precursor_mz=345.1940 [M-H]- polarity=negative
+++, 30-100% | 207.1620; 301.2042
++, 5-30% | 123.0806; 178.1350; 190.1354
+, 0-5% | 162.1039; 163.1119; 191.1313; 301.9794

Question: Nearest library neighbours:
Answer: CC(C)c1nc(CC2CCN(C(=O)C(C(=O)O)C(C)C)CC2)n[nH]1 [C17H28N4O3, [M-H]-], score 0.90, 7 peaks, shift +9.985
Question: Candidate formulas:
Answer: C18H26N4O3 (+2.3 ppm), C16H28F2N4S (+2.9 ppm), C12H28F2N4O5 (-4.3 ppm), C13H26F4N4O2 (+6.0 ppm); 26 CHNOPSFCl formulas within 10 ppm
Question: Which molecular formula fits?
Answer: C18H26N4O3
Question: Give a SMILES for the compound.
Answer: CC(C)c1nc(CC2CCN(C(=O)C3(C(=O)O)CC=CC3)CC2)n[nH]1
Question: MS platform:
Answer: Bruker timsTOF Pro 2
Question: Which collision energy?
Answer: stepped 20/40/60 eV
Question: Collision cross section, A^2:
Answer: 185.9
